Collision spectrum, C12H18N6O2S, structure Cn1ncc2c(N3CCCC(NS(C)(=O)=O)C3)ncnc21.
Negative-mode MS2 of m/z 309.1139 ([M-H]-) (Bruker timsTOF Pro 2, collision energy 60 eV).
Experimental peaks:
63.962 (11) / 78.974 (95) / 93.997 (100) / 95.993 (5) /
121.050 (12) / 146.048 (4) / 147.064 (4) / 147.068 (7) /
148.061 (6) / 148.065 (4) / 162.076 (5) / 174.079 (5)
CCS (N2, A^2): 172.2
